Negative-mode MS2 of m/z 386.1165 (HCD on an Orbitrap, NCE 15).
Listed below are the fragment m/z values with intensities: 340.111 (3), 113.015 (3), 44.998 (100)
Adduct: [M+HCOO]-. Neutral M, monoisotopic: 341.1183. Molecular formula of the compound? C20H20ClNO2. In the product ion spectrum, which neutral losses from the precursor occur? CH2O2 (formic acid from the adduct) to 340.111. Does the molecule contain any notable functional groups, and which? amide, benzene ring, furan, aryl chloride. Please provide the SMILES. CC(Cc1cc2ccccc2o1)NC(=O)CCc1cccc(Cl)c1.
